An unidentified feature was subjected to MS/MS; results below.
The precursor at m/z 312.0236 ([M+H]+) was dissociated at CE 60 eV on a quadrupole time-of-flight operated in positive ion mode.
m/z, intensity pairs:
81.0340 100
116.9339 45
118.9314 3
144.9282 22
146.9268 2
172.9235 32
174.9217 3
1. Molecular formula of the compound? C13H14BrNO3
2. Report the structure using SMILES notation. CC(C)N(Cc1ccco1)C(=O)c1coc(Br)c1
